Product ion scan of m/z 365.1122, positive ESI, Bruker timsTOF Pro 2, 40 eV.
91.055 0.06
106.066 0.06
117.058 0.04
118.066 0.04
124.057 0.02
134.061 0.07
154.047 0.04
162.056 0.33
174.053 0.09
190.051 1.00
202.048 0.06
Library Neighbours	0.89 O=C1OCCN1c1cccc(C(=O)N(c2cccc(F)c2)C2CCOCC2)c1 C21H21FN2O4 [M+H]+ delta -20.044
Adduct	[M+H]+
Neutral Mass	364.1035
Candidate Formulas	C13H13FN8O4 (+1.5 ppm), C8H23Cl2N8O2P (-2.6 ppm), C14H21ClN2O7 (+3.3 ppm), C18H15F3N2O3 (+4.0 ppm); 129 CHNOPSFCl formulas within 10 ppm
Formula	C18H15F3N2O3
Smiles	O=C1OCCN1c1cccc(C(=O)N(CC(F)F)c2ccc(F)cc2)c1
